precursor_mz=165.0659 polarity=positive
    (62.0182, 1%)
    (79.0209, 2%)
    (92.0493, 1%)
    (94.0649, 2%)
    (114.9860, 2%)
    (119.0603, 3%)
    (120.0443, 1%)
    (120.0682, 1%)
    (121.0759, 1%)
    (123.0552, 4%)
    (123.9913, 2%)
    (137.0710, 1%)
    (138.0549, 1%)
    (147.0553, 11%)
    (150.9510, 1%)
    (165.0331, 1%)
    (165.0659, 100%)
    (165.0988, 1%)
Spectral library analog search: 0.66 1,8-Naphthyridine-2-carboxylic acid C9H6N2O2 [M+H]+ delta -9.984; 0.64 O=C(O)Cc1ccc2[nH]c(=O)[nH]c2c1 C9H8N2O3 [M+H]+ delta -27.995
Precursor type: [M+H]+
Neutral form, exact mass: 164.0586
Which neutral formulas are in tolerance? C8H8N2O2 (+0.3 ppm)
Formula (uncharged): C8H8N2O2
Main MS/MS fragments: 147.0553 C8H7N2O+; 123.0552 C6H7N2O+; 119.0603 C7H7N2+
Which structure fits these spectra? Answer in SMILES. O=C(O)c1cncnc1C1CC1
MS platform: Orbitrap ID-X
Which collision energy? NCE 20%
